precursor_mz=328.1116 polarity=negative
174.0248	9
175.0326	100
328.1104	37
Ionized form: [M-H]-
Identify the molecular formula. C17H19N3O2S
SMILES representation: COCCNC(=O)CCc1csc2nc(-c3ccccc3)cn12
MS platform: Orbitrap ID-X
Energy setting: NCE 20%
